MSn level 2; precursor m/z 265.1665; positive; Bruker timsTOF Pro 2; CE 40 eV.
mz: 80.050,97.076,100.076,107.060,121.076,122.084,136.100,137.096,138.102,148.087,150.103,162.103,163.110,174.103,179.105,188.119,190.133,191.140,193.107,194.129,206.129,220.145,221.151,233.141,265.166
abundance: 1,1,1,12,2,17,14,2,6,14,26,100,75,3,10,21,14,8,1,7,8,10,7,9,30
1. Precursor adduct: [M+H]+
2. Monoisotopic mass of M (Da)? 264.1586
3. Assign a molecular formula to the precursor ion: C13H21N4O2+
4. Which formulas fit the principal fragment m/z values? 220.145 C12H18N3O+; 190.133 C11H16N3+; 188.119 C11H14N3+; 162.103 C9H12N3+; 150.103 C8H12N3+; 148.087 C8H10N3+; 122.084 C7H10N2+; 107.060 C6H7N2+
5. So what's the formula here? C13H20N4O2
6. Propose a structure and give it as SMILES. CCc1cc(N2CC(OC)CC2C(N)=O)nc(C)n1
